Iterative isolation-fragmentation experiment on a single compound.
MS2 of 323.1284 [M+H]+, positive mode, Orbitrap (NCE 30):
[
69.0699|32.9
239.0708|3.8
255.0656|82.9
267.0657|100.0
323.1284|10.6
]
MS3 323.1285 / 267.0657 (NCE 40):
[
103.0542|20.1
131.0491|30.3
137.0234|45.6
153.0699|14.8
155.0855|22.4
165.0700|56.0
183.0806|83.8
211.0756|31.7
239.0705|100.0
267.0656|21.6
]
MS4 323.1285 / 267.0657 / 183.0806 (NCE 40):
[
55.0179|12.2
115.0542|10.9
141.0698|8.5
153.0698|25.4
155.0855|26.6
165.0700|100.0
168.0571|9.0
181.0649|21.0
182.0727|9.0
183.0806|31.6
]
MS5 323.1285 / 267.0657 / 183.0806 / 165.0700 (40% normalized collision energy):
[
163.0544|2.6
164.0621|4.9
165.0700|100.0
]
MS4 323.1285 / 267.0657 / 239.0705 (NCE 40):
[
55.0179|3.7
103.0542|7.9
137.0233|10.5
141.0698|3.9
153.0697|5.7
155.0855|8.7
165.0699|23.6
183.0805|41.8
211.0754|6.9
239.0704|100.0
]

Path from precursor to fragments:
C20H19O4+, minus C4H8 gives C16H11O4+, minus CO gives C15H11O3+
Which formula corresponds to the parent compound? C20H18O4. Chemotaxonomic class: Phenylpropanoids and polyketides > Isoflavonoids > Isoflav-2-enes. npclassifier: Shikimates and Phenylpropanoids / Isoflavonoids / Isoflavones. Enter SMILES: CC(C)=CCc1cc(-c2coc3cc(O)ccc3c2=O)ccc1O. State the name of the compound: Neobavaisoflavone. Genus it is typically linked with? Cullen.
